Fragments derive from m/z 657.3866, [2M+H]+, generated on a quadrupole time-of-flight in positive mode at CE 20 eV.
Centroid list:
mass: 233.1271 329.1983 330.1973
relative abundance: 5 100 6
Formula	C18H24N4O2
Fragments	329.1983 C18H25N4O2+; 233.1271 C13H17N2O2+
Smiles	CCn1cc(C2CN(C(=O)c3ccc(N(C)C)cc3)CCO2)cn1
